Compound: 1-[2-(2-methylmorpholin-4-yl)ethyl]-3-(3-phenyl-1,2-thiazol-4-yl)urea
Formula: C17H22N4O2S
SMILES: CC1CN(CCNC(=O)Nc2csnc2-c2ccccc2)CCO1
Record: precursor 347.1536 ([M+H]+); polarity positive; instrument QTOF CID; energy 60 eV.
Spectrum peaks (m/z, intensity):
[
84.081 = 2% = C5H10N+
104.050 = 4%
116.050 = 2%
128.108 = 10% = C7H14NO+
131.061 = 7%
132.045 = 2%
141.046 = 3%
148.022 = 8%
158.007 = 9% = C9H4NS+
175.033 = 10% = C9H7N2S+
185.018 = 100% = C10H5N2S+
201.046 = 4%
202.045 = 3% = C10H8N3S+
203.029 = 17% = C10H7N2OS+
228.059 = 5% = C12H10N3S+
246.070 = 9% = C12H12N3OS+
]
Collision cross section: 177.6
